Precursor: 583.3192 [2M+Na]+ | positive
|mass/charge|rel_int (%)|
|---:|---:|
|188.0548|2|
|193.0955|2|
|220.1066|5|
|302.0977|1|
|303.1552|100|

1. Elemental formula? C12H20N6O2
2. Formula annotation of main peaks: 303.1552 C12H20N6NaO2+
3. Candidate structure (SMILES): CC1COCCCN1C(=O)NCc1nnnn1C1CC1
4. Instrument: Bruker timsTOF Pro 2
5. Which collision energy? 40 eV
6. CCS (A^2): 228.3
